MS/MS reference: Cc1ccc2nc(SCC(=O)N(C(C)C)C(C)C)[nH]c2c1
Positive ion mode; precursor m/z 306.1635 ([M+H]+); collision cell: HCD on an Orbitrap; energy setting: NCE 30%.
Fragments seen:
strong (>30%): 205.0433
medium (5-30%): 100.1120 102.1276 177.0484 306.1645
weak (<5%): 58.0651
